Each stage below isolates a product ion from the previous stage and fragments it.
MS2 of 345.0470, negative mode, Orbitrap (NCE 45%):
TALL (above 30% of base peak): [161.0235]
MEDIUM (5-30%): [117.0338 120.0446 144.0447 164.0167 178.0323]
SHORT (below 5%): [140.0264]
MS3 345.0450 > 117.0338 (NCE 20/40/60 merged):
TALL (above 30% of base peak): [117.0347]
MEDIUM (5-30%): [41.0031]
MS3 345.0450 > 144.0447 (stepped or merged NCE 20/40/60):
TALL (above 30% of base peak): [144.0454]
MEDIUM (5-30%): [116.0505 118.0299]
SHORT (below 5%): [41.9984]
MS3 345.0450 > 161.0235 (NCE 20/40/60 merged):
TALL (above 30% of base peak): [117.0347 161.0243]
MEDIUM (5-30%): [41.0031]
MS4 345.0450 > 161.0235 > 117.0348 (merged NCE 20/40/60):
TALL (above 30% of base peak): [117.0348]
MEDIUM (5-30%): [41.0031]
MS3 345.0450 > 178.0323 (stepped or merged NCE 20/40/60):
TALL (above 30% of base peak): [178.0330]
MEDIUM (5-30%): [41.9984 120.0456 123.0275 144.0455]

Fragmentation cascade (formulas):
C17H14ClN2O2S- -(C9H9ClN2OS)-> C8H5O-
C17H14ClN2O2S- -(C8H8ClNOS)-> C9H6NO-
C17H14ClN2O2S- -(C8H6ClNO)-> C9H8NOS-
1. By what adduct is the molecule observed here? [M-H]-
2. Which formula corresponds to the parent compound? C17H15ClN2O2S
3. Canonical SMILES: n1(CC(=O)Nc2cc(Cl)ccc2C)ccc2sc(C)cc2c1=O
